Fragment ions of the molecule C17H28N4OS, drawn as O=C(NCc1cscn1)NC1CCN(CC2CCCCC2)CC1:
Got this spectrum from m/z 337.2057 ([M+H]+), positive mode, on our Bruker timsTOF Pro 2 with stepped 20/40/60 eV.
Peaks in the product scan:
msms <- data.frame(peak_mz = c(84.081, 98.007, 98.097, 115.033, 127.087, 180.175, 223.181, 337.206),
  int = c(74, 395, 104, 120, 90, 126, 1000, 545),
  ann = c("C5H10N+", "C4H4NS+", "C6H12N+", "C4H7N2S+", "C6H11N2O+", "C12H22N+", "C13H23N2O+", "C17H29N4OS+"))
CCS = 184.2
